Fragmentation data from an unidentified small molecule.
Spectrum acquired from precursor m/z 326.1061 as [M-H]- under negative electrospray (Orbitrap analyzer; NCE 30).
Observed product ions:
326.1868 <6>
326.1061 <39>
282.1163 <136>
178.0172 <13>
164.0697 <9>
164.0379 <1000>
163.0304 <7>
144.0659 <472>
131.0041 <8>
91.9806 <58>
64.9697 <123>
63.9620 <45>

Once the [M-H]- adduct is accounted for, M = 326.1061 + 1.0073 = 327.1134 Da.
22 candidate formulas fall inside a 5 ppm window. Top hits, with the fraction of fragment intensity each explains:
C10H22ClN5O3S +0.6 ppm, 99%
C15H21NO5S -2.0 ppm, 100%
C13H15F2N5O3 -2.8 ppm, 87%
C14H19FN3O3P -4.4 ppm, 87%
Of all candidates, C15H21NO5S explains the product ions best (-2.0 ppm, RDBE 6).
So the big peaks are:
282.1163 C14H20NO3S-, loss of carbon dioxide (CO2)
164.0379 C5H10NO3S-, loss of C10H10O2
144.0659 C6H10NO3-, loss of C9H10O2S
91.9806 CH2NO2S-, loss of C14H18O3
64.9697 HO2S-, loss of C15H19NO3
We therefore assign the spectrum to C1(OC)(C(=O)O)CCN(S(=O)(=O)Cc2c(C)cccc2C)C1, a compound of formula C15H21NO5S.
